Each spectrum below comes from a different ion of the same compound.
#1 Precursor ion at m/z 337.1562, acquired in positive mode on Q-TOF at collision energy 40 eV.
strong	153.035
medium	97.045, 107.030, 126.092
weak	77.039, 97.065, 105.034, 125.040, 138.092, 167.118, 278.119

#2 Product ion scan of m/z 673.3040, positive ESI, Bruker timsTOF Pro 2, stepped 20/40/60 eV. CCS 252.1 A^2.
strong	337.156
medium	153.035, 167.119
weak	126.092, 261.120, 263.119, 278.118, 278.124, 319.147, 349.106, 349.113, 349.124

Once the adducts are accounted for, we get 336.1489 from 337.1562 as [M+H]+, 336.1484 from 673.3040 as [2M+H]+.
formula	C17H21FN2O4
fragments	from the [M+H]+ precursor, 167.118 C9H15N2O+; 153.035 C8H6FO2+; 126.092 C7H12NO+; 107.030 C7H4F+; 97.045 C6H6F+
smiles	CNC(=O)C12CCOCC1CN(C(=O)c1ccc(CO)c(F)c1)C2
